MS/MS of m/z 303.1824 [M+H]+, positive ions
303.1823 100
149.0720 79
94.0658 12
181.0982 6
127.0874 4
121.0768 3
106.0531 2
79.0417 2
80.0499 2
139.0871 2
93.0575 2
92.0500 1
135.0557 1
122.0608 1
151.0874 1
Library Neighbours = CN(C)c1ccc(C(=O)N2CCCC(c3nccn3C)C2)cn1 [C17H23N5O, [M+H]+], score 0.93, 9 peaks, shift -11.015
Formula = C16H22N4O2
Smiles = N1(C(=O)c2ccc(N(C)C)nc2)CCCC2(CNC(=O)C2)C1
Instrument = Bruker timsTOF Pro 2
Collision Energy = stepped 20/40/60 eV
Ccs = 170.3
